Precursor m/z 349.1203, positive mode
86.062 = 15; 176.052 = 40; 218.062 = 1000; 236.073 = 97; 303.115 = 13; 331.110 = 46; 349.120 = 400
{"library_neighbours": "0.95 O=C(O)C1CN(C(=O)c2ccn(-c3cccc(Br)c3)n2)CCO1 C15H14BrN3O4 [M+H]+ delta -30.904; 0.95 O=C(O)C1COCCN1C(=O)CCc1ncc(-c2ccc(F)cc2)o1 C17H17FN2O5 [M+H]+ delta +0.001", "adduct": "[M+H]+", "formula": "C17H17FN2O5", "precursor_ion": "C17H18FN2O5+", "smiles": "O=C(O)C1COCCN1C(=O)CCc1ncc(-c2ccccc2F)o1", "instrument": "Bruker timsTOF Pro 2", "collision_energy": "20 eV", "ccs": "180.1"}
